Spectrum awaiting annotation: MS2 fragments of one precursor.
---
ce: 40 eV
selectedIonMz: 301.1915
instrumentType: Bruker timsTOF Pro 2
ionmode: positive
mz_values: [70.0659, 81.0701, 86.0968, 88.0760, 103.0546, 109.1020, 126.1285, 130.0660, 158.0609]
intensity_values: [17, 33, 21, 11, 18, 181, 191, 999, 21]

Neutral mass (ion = [M+H]+): 301.1915 - 1.0073 = 300.1842 Da.
Candidates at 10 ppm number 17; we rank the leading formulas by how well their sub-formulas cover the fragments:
C18H24N2O2 +1.5 ppm, 100%
C11H21FN8O +6.6 ppm, 32%
C11H24N8S -0.8 ppm, 31%
C16H23F3N2 +9.6 ppm, 31%
C13H25ClN6 +4.3 ppm, 30%
Going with C18H24N2O2 here - most fragments fit it, +1.5 ppm off, RDBE 8.
Major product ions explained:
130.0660 C9H8N+, loss of C9H17NO2; indolylmethyl (quinolinium)
126.1285 C8H16N+, loss of C10H9NO2
109.1020 C8H13+, loss of C10H12N2O2
81.0701 C6H9+, loss of C12H16N2O2
Possible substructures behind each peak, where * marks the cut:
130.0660 *Cc1c[nH]c2ccccc12
This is 2-(1H-indol-3-yl)-N-(2,2,5,5-tetramethyloxolan-3-yl)acetamide (C18H24N2O2): CC1(C)CC(NC(=O)Cc2c[nH]c3ccccc23)C(C)(C)O1
